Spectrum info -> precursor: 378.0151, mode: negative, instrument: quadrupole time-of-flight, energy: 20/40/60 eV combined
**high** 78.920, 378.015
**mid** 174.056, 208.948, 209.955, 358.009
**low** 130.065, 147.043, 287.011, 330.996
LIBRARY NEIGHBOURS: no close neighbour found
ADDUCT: [M-H]-
NEUTRAL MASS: 379.0219
FORMULA: C17H15BrFNO3
FRAGMENTS: 358.009 C17H13BrNO3-, 209.955 C8H5BrNO-, 208.948 C8H4BrNO-, 174.056 C10H8NO2-, 78.920 Br-
DIAGNOSTIC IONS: 78.920 = bromide
SMILES: O=C(CCc1ccc(C(=O)O)cc1)NCc1cc(Br)ccc1F
NAME: 4-(2-{[(5-bromo-2-fluorophenyl)methyl]carbamoyl}ethyl)benzoic acid
